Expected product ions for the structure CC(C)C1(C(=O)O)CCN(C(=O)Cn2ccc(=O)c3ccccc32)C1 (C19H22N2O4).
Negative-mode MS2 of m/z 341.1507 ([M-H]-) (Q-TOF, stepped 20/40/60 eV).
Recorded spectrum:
102.034, 34
128.051, 59 C9H6N-
144.046, 134 C9H6NO-
156.103, 353 C8H14NO2-
157.053, 63 C10H7NO-
158.061, 477 C10H8NO-
184.040, 96 C11H6NO2-
297.160, 352 C18H21N2O2-
311.140, 35 C18H19N2O3-
341.151, 1000 C19H21N2O4-
Ion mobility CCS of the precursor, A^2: 182.7
